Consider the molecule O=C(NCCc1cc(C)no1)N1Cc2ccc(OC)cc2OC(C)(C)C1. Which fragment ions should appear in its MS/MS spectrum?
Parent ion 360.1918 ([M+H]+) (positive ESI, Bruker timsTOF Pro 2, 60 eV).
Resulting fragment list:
minor, up to 5% at m/z 94.030 [C5H4NO+] 107.049 [C7H7O+] 125.060 [C7H9O2+].
moderate, 5 to 30% at m/z 72.082 [C4H10N+] 77.040 [C6H5+] 79.055 [C6H7+] 84.081 [C5H10N+] 94.042 153.066 [C7H9N2O2+].
major, over 30% at m/z 109.066 [C7H9O+] 110.061 [C6H8NO+] 137.061 [C8H9O2+].
CCS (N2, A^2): 181.8
